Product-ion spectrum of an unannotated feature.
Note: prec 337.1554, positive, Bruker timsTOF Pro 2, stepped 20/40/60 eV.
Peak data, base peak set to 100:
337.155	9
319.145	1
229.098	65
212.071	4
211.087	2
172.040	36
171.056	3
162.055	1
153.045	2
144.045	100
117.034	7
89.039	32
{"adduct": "[M+H]+", "formula": "C20H20N2O3", "smiles": "Cc1cccc(OC(C)CNC(=O)c2cc3ccccc3c(=O)[nH]2)c1"}
